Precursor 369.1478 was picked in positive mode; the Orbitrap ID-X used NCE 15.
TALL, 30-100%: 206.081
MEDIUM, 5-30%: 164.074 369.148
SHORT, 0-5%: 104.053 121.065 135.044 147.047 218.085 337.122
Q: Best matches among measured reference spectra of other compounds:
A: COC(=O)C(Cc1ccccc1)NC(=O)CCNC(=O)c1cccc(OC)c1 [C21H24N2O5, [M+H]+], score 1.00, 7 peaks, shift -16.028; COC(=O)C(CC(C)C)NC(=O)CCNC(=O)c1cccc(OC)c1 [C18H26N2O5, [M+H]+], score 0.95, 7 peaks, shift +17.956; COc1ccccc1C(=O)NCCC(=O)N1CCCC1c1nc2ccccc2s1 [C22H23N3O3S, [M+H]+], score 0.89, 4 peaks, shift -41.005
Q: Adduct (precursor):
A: [M+H]+
Q: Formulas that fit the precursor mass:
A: C17H24N2O5S (-0.2 ppm), C11H23F3N2O8 (-0.3 ppm), C19H21N4O2P (+0.8 ppm), C25H20O3 (-2.0 ppm), C19H25ClO5 (+4.0 ppm); 51 CHNOPSFCl formulas within 5 ppm
Q: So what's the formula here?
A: C17H24N2O5S
Q: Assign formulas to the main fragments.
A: 337.122 C16H21N2O4S+; 206.081 C11H12NO3+; 164.074 C6H14NO2S+; 135.044 C8H7O2+; 104.053 C4H10NS+
Q: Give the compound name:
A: methyl N-((3-methoxyphenyl)carbonyl)-beta-alanylmethioninate
Q: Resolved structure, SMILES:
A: COC(=O)C(CCSC)NC(=O)CCNC(=O)c1cccc(OC)c1
